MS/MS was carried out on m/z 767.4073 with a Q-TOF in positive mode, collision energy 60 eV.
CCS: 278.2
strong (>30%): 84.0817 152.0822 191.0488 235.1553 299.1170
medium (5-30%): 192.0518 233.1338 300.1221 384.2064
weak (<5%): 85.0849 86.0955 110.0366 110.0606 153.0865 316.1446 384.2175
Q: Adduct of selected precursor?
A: [2M+H]+
Q: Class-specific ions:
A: 84.0817 = tetrahydropyridinium (piperidine type)
Q: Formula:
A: C17H29N5O3S
Q: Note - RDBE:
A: 6
Q: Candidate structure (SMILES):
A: CCCn1cc(NC(=O)N2CCCC(S(=O)(=O)NC3CCCC3)C2)cn1
Q: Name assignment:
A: 3-(cyclopentylsulfamoyl)-N-(1-propyl-1H-pyrazol-4-yl)piperidine-1-carboxamide
